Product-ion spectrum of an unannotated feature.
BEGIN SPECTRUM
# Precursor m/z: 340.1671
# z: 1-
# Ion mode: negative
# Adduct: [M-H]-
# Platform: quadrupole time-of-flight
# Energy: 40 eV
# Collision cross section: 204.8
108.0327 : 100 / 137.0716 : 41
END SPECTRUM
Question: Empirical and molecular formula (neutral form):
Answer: C19H23N3O3
Question: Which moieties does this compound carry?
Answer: methoxy, urea, benzene ring, pyridine
Question: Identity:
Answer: 1-[cyclopropyl(4-methoxyphenyl)methyl]-3-(1-ethyl-6-oxo-1,6-dihydropyridin-3-yl)urea
Question: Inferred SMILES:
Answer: c1(C(NC(=O)Nc2ccc(=O)n(CC)c2)C2CC2)ccc(OC)cc1
